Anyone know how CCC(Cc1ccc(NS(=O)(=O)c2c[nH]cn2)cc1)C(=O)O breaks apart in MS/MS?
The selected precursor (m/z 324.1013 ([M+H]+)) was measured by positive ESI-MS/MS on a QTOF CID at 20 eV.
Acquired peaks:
106.066 [29] (C7H8N+)
175.099 [3] (C11H13NO+)
193.110 [67] (C11H15NO2+)
236.049 [100] (C10H10N3O2S+)
278.097 [16] (C13H16N3O2S+)
306.091 [22] (C14H16N3O3S+)
324.103 [13] (C14H18N3O4S+)
Collision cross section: 170.4
